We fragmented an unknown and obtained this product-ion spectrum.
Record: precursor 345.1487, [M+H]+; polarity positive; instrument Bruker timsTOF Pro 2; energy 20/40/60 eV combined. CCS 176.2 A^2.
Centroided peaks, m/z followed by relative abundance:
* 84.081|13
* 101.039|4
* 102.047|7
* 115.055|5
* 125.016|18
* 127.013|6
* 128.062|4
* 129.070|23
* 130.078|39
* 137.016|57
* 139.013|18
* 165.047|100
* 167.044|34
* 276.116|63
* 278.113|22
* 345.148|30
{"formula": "C18H21ClN4O", "rdbe": "10", "groups": "amide, benzene ring, piperidine, aryl chloride", "smiles": "O=C(N1CCCC(n2cncn2)C1)C1(c2ccc(Cl)cc2)CCC1"}
